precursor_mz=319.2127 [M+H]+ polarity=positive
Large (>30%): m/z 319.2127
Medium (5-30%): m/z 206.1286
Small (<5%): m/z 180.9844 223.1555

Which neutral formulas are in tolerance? C17H26N4O2 (-0.5 ppm), C12H27ClN8 (+2.2 ppm), C10H26N10S (-2.6 ppm); 8 CHNOPSFCl formulas within 5 ppm. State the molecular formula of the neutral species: C17H26N4O2. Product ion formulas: 206.1286 C11H16N3O+. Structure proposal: COC1CC(CNC(=O)C2CCCC2)N(c2cc(C)ncn2)C1. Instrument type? Orbitrap ID-X. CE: NCE 20.
